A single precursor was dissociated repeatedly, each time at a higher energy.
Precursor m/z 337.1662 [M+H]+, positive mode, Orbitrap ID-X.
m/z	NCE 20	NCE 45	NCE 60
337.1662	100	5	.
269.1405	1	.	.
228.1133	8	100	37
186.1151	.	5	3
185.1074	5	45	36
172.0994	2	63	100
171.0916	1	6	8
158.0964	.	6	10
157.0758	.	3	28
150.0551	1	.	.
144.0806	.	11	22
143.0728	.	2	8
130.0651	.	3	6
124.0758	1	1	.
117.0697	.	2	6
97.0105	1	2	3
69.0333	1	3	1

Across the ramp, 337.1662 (C19H21N4O2+) is the base peak at the low end and 172.0994 (C11H12N2+) at the high end.
{"formula": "C19H20N4O2", "smiles": "Cn1nccc1-c1ccc(CCNC(=O)c2cc(C3CC3)on2)cc1"}
